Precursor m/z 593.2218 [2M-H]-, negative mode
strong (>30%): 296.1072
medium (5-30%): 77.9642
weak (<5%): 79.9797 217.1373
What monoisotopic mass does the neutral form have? 297.1147
What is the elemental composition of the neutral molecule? C13H19N3O3S
Which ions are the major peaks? 296.1072 C13H18N3O3S-; 77.9642 NO2S-
What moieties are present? amide; aniline nitrogen; sulfonamide; benzene ring
Structure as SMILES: CC(C)(C)C(=O)Nc1ccc2c(c1)N(S(N)(=O)=O)CC2
Instrument: Bruker timsTOF Pro 2
Collision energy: 40 eV
CCS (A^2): 228.9
